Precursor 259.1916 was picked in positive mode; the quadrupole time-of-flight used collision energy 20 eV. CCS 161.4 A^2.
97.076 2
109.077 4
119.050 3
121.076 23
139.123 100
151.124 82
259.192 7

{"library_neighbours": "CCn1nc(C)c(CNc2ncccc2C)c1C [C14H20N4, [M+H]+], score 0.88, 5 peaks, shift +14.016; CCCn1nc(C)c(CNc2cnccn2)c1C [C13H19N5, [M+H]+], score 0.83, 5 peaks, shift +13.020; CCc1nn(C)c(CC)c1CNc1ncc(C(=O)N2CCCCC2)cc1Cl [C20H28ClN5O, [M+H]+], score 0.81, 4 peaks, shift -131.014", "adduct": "[M+H]+", "formula": "C15H22N4", "groups": "pyridine, pyrazole", "smiles": "CCCn1nc(C)c(CNc2ncccc2C)c1C", "name": "N-[(3,5-dimethyl-1-propyl-1H-pyrazol-4-yl)methyl]-3-methylpyridin-2-amine"}
